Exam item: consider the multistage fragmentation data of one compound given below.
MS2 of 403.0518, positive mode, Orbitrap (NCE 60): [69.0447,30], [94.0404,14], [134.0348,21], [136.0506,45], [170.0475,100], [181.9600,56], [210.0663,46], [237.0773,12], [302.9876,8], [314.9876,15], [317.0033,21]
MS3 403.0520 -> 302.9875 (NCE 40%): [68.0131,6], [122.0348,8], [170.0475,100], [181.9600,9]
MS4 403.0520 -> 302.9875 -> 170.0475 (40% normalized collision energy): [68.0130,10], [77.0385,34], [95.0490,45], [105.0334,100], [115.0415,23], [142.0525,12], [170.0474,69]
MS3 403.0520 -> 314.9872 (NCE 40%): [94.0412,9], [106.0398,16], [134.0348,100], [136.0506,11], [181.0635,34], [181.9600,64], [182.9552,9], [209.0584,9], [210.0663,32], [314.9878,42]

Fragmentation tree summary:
C16H16BrN6O2+ -(C3H8N2O)-> C13H8BrN4O+
ADDUCT	[M+H]+
FORMULA	C16H15BrN6O2
SMILES	CNC(=O)Cn1cc(Nc2cc(Oc3ccccc3Br)ncn2)cn1
